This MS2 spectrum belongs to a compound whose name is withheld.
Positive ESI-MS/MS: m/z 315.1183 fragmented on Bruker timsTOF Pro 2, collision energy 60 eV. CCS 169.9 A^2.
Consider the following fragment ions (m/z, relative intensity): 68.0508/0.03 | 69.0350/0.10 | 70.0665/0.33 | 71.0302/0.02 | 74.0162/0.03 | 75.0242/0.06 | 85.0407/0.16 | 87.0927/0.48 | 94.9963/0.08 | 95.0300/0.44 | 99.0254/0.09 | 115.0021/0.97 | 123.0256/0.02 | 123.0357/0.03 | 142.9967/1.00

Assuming [M+H]+, subtracting the adduct gives 315.1183 - 1.0073 = 314.1110 Da for the neutral.
formula_candidates=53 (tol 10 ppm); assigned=C14H19FN2O3S; error=+3.1 ppm; rdbe=6
My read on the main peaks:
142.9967 C6H4FOS+, loss of C8H16N2O2
115.0021 C5H4FS+, loss of C9H16N2O3
95.0300 C6H4F+, loss of C8H16N2O3S
87.0927 C4H11N2+, loss of C10H9FO3S
70.0665 C4H8N+, loss of C10H12FNO3S; pyrrolinium (proline/pyrrolidine immonium)
Fragment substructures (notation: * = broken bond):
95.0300 *c1ccc(F)cc1
87.0927 *N1CCC(N)C1
Solution: 1-(3-aminopyrrolidin-1-yl)-3-(4-fluorobenzenesulfonyl)butan-1-one (C14H19FN2O3S), SMILES O=S(=O)(c1ccc(F)cc1)C(C)CC(=O)N1CCC(N)C1.
